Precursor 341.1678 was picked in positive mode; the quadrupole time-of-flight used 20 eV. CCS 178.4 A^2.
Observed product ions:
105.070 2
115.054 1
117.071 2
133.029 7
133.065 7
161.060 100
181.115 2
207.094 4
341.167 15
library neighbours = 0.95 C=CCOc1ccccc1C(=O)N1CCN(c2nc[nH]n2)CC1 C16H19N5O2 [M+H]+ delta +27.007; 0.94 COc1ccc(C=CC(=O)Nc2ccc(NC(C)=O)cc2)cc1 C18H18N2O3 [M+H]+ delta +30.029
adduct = [M+H]+
neutral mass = 340.1598
candidate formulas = C18H26FO3P (+0.5 ppm), C17H22F2N2O3 (+2.0 ppm), C20H21FN2O2 (+5.3 ppm), C17H22F6 (-6.0 ppm); 47 CHNOPSFCl formulas within 10 ppm
formula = C17H22F2N2O3
fragments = 207.094 C8H13F2N2O2+; 161.060 C10H9O2+; 133.065 C9H9O+; 133.029 C8H5O2+
smiles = C=CCOc1ccccc1C(=O)N1CCN(CC(F)(F)CO)CC1
